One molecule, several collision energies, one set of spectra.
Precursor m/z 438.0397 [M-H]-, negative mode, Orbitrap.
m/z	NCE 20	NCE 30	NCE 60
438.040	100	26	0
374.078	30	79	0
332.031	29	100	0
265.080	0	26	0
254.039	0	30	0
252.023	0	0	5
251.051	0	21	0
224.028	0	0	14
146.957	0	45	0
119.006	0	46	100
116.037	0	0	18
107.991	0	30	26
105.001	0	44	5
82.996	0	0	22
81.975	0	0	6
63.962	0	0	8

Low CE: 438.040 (C18H14F2N3O4S2-) most intense. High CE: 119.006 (C3HF2N2O-) most intense.
Q: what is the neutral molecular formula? C18H15F2N3O4S2
Give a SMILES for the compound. CC1CC(NC(=O)c2ccc(-c3noc(C(F)F)n3)cc2)c2ccsc2S1(=O)=O
